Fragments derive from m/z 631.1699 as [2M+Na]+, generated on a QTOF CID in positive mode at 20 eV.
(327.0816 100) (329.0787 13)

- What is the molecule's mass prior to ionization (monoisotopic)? 304.0915
- What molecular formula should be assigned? C12H20N2O3S2
